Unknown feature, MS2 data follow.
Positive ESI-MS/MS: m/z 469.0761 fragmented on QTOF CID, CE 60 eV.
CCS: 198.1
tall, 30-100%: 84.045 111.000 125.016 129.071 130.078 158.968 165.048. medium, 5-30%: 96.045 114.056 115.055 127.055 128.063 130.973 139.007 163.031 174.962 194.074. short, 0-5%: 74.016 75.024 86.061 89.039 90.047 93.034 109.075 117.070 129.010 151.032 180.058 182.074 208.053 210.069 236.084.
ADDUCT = [M+H]+
FORMULA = C21H22Cl2N2O4S
SMILES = O=C(C1CN(S(=O)(=O)c2ccccc2Cl)CCO1)N1CC(Cc2ccc(Cl)cc2)C1
